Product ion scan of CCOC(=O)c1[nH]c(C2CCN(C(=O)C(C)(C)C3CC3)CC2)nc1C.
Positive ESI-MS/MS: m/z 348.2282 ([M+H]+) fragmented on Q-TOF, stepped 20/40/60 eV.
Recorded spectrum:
Product m/z;Abundance
348.229;1.00
302.187;0.45
192.114;0.38
238.156;0.24
218.094;0.22
83.086;0.11
264.135;0.11
175.088;0.08
190.098;0.06
164.083;0.05
147.092;0.03
274.192;0.03
220.109;0.02
258.196;0.02
